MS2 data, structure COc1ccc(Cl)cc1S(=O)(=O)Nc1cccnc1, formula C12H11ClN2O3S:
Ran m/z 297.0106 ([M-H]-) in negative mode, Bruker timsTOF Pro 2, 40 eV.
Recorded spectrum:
297.0100 [3][C12H10ClN2O3S-] 280.9789 [11][C11H6ClN2O3S-] 217.0177 [100] 201.0218 [13] 191.0131 [8] 181.0420 [9] 153.0459 [3] 141.9827 [8] 93.0465 [39][C5H5N2-] 92.0386 [41][C5H4N2-] 91.0310 [20][C5H3N2-]
CCS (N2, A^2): 159.5
